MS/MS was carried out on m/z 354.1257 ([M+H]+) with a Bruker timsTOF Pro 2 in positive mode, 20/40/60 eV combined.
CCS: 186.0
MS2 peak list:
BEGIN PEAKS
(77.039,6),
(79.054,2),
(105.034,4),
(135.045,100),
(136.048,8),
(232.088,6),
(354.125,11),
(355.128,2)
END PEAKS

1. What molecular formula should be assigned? C19H16FN3O3
2. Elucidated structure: Cc1ccc(-n2ccnc(NCc3ccc4c(c3)OCO4)c2=O)cc1F
3. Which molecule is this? 3-{[(1,3-dioxaindan-5-yl)methyl]amino}-1-(3-fluoro-4-methylphenyl)-1,2-dihydropyrazin-2-one
